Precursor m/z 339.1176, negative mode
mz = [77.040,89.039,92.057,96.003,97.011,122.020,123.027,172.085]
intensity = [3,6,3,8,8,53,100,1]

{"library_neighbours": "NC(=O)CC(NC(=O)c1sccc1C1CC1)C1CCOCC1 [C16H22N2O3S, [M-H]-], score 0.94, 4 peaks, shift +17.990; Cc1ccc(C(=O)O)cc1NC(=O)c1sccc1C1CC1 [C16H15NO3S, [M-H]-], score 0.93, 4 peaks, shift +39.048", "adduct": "[M-H]-", "candidate_formulas": "C19H20N2O2S (+1.0 ppm), C16H21FN2O3S (-2.4 ppm), C17H22FO4P (+2.7 ppm), C16H22Cl2N4 (+8.0 ppm), C16H21ClF4O (+9.3 ppm); 70 CHNOPSFCl formulas within 10 ppm", "formula": "C19H20N2O2S", "fragments": "123.027 C7H7S-, 122.020 C7H6S-, 97.011 C5H5S-, 96.003 C5H4S-, 89.039 C7H5-", "smiles": "N(C(=O)c1sccc1C1CC1)c1cccc(CN2CCCC2=O)c1", "instrument": "Bruker timsTOF Pro 2", "collision_energy": "60 eV", "ccs": "189.8"}
